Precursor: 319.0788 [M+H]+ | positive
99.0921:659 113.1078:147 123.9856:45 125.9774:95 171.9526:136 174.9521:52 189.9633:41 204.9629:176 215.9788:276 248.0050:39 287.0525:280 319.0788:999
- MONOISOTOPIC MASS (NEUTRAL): 318.0708
- Best-fit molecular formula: C12H18N2O4S2
- State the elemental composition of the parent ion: C12H19N2O4S2+
- Which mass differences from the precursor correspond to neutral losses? CH4O (methanol) to 287.0525
- Count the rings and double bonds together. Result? 5
- Library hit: methyl 3-[(2,3-dimethylpiperazin-1-yl)sulfonyl]thiophene-2-carboxylate
- Structure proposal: COC(=O)c1sccc1S(=O)(=O)N1CCNC(C)C1C
- Which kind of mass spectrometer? Bruker timsTOF Pro 2
- Which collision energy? stepped 20/40/60 eV
- CCS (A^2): 168.9
